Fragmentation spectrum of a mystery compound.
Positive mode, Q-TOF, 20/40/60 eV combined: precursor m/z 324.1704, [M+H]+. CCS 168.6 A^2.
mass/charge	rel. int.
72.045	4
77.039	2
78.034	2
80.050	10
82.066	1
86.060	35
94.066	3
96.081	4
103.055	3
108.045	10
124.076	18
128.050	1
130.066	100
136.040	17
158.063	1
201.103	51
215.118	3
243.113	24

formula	C19H21N3O2
smiles	Cn1cccc1C1COCCN1C(=O)Cc1c[nH]c2ccccc12
name	2-(1H-indol-3-yl)-1-[3-(1-methyl-1H-pyrrol-2-yl)morpholin-4-yl]ethan-1-one
